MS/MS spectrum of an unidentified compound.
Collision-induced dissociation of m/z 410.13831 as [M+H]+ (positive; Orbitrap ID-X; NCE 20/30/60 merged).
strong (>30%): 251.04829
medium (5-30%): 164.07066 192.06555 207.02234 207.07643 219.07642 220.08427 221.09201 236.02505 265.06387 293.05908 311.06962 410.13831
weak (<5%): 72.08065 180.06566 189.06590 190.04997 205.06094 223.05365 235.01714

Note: [M+H]+ assumed; M = 410.13831 - 1.0073 = 409.1310 Da.
We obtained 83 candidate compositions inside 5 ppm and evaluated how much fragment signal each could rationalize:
C17H29FNO3PS2 0.0 ppm, 94%
C16H17F2N7O4 +0.1 ppm, 92%
C18H23N3O6S +0.7 ppm, 100%
C16H25F2N3O3S2 +1.2 ppm, 84%
C20H20N5O3P +1.6 ppm, 96%
On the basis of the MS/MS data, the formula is C18H23N3O6S (+0.7 ppm; 9 rings and double bonds).
What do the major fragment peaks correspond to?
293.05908 C13H13N2O4S+, loss of C5H11NO2
251.04829 C11H11N2O3S+, loss of C7H13NO3
236.02505 C10H8N2O3S+, loss of C8H16NO3
221.09201 C11H13N2O3+, loss of C7H11NO3S
220.08427 C11H12N2O3+, loss of C7H12NO3S
219.07642 C11H11N2O3+, loss of C7H13NO3S
207.07643 C10H11N2O3+, loss of C8H13NO3S
Possible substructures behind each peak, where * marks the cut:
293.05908 *C(=O)CSCc1nc(=O)c2cc(OC)c(OC)cc2[nH]1
251.04829 *SCc1nc(=O)c2cc(OC)c(OC)cc2[nH]1
221.09201 *Cc1nc(=O)c2cc(OC)c(OC)cc2[nH]1
220.08427 *Cc1nc(=O)c2cc(OC)c(OC)cc2[nH]1
Top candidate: rac-(2S)-2-[[2-[(6,7-dimethoxy-4-oxo-3H-quinazolin-2-yl)methylsulfanyl]acetyl]amino]-3-methyl-butanoic acid, C18H23N3O6S, SMILES COc1cc2[nH]c(CSCC(=O)NC(C(=O)O)C(C)C)nc(=O)c2cc1OC
